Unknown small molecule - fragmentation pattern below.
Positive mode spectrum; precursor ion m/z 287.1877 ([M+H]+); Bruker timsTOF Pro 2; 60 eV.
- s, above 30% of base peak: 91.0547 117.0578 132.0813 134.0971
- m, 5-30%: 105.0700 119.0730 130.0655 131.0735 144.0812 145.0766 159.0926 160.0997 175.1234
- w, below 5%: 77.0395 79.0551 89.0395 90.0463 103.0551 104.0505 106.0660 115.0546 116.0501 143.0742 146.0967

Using [M+H]+, the arithmetic 287.1877 - 1.0073 gives 286.1804 Da for M.
10 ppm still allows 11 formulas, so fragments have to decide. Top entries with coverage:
C13H23FN4O2 -0.3 ppm, 57%
C14H27N2O2P -2.1 ppm, 57%
C16H22N4O +3.7 ppm, 100%
C9H19FN10 +9.1 ppm, 92%
The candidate C16H22N4O wins on explained fragment intensity; error +3.7 ppm, RDBE 8.
Assigned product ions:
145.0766 C9H9N2+, loss of C7H14N2O
144.0812 C10H10N+, loss of C6H13N3O
134.0971 C9H12N+, loss of C7H11N3O
132.0813 C9H10N+, loss of C7H13N3O
131.0735 C9H9N+, loss of C7H14N3O
117.0578 C8H7N+, loss of C8H16N3O
91.0547 C7H7+, loss of C9H16N4O; benzyl/tropylium
Each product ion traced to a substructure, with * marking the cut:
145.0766 *N1CCN(*)c2ccccc2C1
144.0812 *CCN(C)c1ccccc1C*
91.0547 *Cc1ccccc1*
The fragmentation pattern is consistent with CC(C)c1nnc(CN2CCN(C)c3ccccc3C2)o1, formula C16H22N4O.
